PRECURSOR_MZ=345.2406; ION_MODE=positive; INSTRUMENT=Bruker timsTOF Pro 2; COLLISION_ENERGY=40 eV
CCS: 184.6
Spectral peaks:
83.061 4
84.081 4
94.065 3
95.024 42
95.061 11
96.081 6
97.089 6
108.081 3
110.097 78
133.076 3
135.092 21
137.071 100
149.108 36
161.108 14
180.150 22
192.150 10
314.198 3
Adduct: [M+H]+
Formula: C18H28N6O
Smiles: CC(C)n1ccc(C(=O)NCC2CCCN(C)C2c2ccnn2C)n1
